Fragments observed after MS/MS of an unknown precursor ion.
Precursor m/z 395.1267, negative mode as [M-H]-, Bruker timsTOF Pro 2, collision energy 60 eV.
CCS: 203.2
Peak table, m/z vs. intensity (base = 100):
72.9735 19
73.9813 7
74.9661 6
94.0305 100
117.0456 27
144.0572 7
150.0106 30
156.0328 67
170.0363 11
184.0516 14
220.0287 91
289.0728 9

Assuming [M-H]-, subtracting the adduct gives 395.1267 + 1.0073 = 396.1340 Da for the neutral.
formula_candidates=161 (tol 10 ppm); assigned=C21H21ClN4O2; error=-3.4 ppm; rdbe=13
My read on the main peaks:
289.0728 C16H9N4O2-, loss of C5H11Cl
220.0287 C10H7ClN3O-, loss of C11H13NO
184.0516 C10H6N3O-, loss of C11H14ClNO
117.0456 C7H5N2-, loss of C14H15ClN2O2
94.0305 C5H4NO-, loss of C16H16ClN3O
Formula C21H21ClN4O2 - structure O=c1c(Cl)c(NCc2cccnc2OC2CCCC2)cnn1-c1ccccc1.
Closely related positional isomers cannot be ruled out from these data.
